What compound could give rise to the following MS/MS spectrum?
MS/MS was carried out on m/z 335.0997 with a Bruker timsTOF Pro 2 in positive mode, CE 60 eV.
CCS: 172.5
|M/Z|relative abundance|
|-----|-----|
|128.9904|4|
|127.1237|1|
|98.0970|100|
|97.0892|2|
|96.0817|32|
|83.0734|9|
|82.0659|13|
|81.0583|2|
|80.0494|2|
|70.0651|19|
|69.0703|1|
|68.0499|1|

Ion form [M+H]+; neutral M computed as 335.0997 - 1.0073 = 334.0924.
Taking C14H20ClFN2O2S from the 90 candidates at 10 ppm (+1.9 ppm error, RDBE 5).
Assign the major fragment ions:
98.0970 C6H12N+, loss of C8H9ClFNO2S
96.0817 C6H10N+, loss of C8H11ClFNO2S
83.0734 C5H9N+, loss of C9H12ClFNO2S
82.0659 C5H8N+, loss of C9H13ClFNO2S
70.0651 C4H8N+, loss of C10H13ClFNO2S
Assign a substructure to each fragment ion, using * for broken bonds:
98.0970 *C1CCN(C)CC1
96.0817 *C1CCN(C)CC1
83.0734 *C1CCN(*)CC1
82.0659 *C1CCN(*)CC1
It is 3-chloro-N-ethyl-5-fluoro-N-(1-methylpiperidin-4-yl)benzene-1-sulfonamide, C14H20ClFN2O2S; SMILES string CCN(C1CCN(C)CC1)S(=O)(=O)c1cc(F)cc(Cl)c1.
